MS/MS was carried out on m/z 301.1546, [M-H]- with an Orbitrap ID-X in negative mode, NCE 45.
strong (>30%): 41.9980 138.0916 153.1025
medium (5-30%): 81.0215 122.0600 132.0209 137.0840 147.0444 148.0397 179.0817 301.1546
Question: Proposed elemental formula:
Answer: C17H22N2O3
Question: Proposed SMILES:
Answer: COc1ccc(CC(=O)NNC2=CC(=O)CC(C)(C)C2)cc1
